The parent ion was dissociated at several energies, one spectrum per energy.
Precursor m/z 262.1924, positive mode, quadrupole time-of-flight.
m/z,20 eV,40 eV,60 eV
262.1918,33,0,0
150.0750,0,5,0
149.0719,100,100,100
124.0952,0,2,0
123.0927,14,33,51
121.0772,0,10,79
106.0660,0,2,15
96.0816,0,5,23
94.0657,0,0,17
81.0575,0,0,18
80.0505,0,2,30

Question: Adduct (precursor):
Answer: [M+H]+
Question: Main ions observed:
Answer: 149.0719 C8H9N2O+; 123.0927 C7H11N2+; 121.0772 C7H9N2+; 106.0660 C7H8N+; 96.0816 C6H10N+; 94.0657 C6H8N+; 81.0575 C5H7N+; 80.0505 C5H6N+
Question: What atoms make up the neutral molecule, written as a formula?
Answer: C15H23N3O
Question: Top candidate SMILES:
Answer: C1CC(C(C)(C)NC(=O)Nc2ccc(C)nc2C)C1
